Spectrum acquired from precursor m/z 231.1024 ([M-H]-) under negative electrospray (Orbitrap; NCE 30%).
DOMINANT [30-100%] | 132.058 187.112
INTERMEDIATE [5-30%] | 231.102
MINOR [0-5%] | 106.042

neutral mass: 232.1099
candidate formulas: C14H16O3 (-1.2 ppm), C9H17ClN4O (+2.5 ppm), C7H16N6OS (-4.1 ppm); 6 CHNOPSFCl formulas within 5 ppm
formula: C14H16O3
fragments: 187.112 C13H15O-, 132.058 C9H8O-, 106.042 C7H6O-
groups: carboxylic acid, benzene ring
smiles: CC1(C)CC2(CC2C(=O)O)c2ccccc2O1
